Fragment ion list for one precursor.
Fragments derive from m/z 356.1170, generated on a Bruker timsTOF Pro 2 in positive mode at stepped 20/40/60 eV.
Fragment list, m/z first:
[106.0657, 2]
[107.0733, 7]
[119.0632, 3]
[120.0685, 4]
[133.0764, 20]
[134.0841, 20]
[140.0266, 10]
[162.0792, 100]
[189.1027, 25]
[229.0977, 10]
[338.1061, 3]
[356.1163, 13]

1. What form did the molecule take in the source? [M+H]+
2. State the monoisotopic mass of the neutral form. 355.1088
3. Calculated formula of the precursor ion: C19H19ClN3O2+
4. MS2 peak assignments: 189.1027 C11H13N2O+, 134.0841 C8H10N2+, 133.0764 C8H9N2+
5. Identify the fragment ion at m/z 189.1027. C11H13N2O+
6. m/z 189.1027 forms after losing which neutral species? C8H6ClNO
7. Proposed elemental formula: C19H18ClN3O2
8. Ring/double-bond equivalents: 12
9. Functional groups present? lactam, aniline nitrogen, benzene ring, aryl chloride
10. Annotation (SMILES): c1ccc(N2CCC(Nc3ccc4c(c3)CCC(=O)N4)C2=O)cc1Cl
